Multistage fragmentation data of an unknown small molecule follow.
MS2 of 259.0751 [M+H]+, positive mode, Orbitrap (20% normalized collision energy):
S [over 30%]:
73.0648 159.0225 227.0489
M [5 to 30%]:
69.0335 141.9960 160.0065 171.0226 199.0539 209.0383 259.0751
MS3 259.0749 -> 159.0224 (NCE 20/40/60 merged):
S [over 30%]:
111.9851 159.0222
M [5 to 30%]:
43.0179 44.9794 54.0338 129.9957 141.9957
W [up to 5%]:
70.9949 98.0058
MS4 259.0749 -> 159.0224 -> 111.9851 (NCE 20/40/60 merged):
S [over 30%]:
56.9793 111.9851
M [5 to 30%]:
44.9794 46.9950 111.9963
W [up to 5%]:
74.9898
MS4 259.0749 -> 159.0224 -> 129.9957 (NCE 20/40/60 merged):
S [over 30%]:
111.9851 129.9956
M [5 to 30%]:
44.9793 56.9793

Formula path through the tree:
C10H15N2O4S+ -(C5H8O2)-> C5H7N2O2S+ -(CH5NO)-> C4H2NOS+
C10H15N2O4S+ -(C5H8O2)-> C5H7N2O2S+ -(CH3N)-> C4H4NO2S+
Write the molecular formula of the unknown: C10H14N2O4S
Structure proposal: COC(C)(C)C(=O)NCc1nc(C(=O)O)cs1
